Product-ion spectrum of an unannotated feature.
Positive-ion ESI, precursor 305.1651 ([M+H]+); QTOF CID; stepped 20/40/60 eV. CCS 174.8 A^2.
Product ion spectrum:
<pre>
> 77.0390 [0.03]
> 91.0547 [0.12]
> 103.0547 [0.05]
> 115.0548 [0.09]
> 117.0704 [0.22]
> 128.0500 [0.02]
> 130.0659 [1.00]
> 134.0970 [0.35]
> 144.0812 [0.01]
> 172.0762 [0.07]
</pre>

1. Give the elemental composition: C20H20N2O
2. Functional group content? amide; benzene ring; indole
3. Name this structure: 3-(1H-indol-3-yl)-N-(2-phenylcyclopropyl)propanamide
4. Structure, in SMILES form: O=C(CCc1c[nH]c2ccccc12)NC1CC1c1ccccc1
